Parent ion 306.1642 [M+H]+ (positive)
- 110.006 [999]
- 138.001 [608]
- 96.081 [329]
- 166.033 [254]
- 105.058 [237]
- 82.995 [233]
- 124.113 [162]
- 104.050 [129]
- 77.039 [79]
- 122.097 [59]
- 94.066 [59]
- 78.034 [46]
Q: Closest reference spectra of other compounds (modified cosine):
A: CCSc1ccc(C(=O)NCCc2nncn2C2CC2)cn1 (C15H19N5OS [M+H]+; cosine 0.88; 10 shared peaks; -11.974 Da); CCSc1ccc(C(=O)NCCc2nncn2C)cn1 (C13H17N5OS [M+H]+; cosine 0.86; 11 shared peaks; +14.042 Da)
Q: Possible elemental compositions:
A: C10H22F3N3O4 (+2.2 ppm), C16H23N3OS (+2.4 ppm), C13H21F6N (-2.9 ppm); 23 CHNOPSFCl formulas within 10 ppm
Q: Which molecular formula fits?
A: C16H23N3OS
Q: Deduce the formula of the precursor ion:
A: C16H24N3OS+
Q: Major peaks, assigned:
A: 166.033 C8H8NOS+, 138.001 C6H4NOS+, 124.113 C8H14N+, 122.097 C8H12N+, 110.006 C5H4NS+, 105.058 C7H7N+, 96.081 C6H10N+, 77.039 C6H5+
Q: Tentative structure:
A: CCSc1ccc(C(=O)NC2CCN3CCCCC23)cn1
Q: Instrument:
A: Bruker timsTOF Pro 2
Q: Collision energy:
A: 60 eV
Q: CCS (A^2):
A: 179.3
